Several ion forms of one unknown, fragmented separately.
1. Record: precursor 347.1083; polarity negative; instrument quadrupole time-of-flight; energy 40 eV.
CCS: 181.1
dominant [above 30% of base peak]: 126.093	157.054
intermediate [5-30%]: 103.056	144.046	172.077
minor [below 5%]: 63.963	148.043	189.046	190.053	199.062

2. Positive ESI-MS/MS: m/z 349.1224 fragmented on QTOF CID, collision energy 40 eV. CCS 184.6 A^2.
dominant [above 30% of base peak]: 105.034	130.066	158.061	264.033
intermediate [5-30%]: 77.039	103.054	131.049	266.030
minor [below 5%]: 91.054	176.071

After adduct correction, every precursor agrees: 348.1156 from 347.1083 as [M-H]-; 348.1151 from 349.1224 as [M+H]+.
Q: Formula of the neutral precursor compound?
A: C17H20N2O4S
Q: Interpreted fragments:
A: from the [M-H]- precursor, 190.053 C7H12NO3S-; 148.043 C5H10NO2S-; 144.046 C9H6NO-; 126.093 C7H12NO-; 63.963 O2S-
Q: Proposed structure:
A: O=C(CS(=O)(=O)Cc1cc(-c2ccccc2)on1)NC1CCCC1
